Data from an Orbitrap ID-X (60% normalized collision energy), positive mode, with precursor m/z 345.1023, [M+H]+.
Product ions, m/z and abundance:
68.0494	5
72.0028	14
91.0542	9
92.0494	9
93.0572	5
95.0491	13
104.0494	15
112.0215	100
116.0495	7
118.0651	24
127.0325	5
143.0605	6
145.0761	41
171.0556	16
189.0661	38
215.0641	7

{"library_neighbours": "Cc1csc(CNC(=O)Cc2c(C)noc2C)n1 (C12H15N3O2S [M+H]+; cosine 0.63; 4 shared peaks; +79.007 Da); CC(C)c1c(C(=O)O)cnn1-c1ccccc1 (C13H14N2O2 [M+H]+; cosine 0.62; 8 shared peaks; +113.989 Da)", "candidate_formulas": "C11H19F3N4OS2 (-0.6 ppm), C18H17ClF4 (-1.4 ppm), C16H16N4O3S (+2.1 ppm), C17H9FN8 (+4.7 ppm); 44 CHNOPSFCl formulas within 5 ppm", "formula": "C16H16N4O3S", "groups": "carboxylic acid, amide, aniline nitrogen, benzene ring, thiazole", "smiles": "Cc1csc(CNC(=O)C2CC(C(=O)O)=NN2c2ccccc2)n1"}
